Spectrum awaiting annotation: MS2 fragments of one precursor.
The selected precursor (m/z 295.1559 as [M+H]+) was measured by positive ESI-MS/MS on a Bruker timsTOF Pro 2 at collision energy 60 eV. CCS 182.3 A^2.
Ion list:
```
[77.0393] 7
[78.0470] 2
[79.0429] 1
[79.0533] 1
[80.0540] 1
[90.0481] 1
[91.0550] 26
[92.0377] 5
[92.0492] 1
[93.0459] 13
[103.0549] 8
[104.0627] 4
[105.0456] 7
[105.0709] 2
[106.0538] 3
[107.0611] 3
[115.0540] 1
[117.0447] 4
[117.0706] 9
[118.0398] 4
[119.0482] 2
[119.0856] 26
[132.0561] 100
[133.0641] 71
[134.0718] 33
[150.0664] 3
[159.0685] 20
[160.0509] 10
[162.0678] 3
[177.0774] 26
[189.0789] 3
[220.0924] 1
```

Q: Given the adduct [M+H]+, what is the neutral mass? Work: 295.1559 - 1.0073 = 294.1486 Da.
22 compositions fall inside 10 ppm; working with C17H18N4O (+1.9 ppm; RDBE 11).
Diagnostic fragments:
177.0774 C8H9N4O+, loss of C9H10
159.0685 C8H7N4+, loss of C9H12O
134.0718 C7H8N3+, loss of C10H11NO
133.0641 C9H9O+, loss of C8H10N4
132.0561 C7H6N3+, loss of C10H13NO
119.0856 C9H11+, loss of C8H8N4O
91.0550 C7H7+, loss of C10H12N4O; benzyl/tropylium
Likely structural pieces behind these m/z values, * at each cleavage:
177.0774 *NC(=O)c1cnc2c(c1)ncn2C
134.0718 *c1cnc2c(c1)ncn2C
132.0561 *c1cnc2c(c1)ncn2C
119.0856 *Cc1ccc(C)cc1C
The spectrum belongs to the C17H18N4O compound Cc1ccc(CNC(=O)c2cnc3c(c2)ncn3C)c(C)c1.
